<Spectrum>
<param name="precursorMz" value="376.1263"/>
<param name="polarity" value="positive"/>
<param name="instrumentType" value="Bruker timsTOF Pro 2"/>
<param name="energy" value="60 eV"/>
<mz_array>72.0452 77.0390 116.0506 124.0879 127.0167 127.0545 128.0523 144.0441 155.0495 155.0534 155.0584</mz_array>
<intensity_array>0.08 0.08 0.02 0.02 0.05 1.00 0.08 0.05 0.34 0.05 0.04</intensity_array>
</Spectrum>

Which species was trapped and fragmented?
[M+Na]+
Which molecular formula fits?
C19H19N3O4
Determine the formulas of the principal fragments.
155.0495 C11H7O+; 127.0545 C10H7+; 77.0390 C6H5+; 72.0452 C3H6NO+
Which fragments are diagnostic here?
77.0390 = phenyl
Substructures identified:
amide; methoxy; benzene ring; morpholine
Proposed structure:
N1(C(=O)c2cccc3ccccc23)CCOCC1c1noc(COC)n1
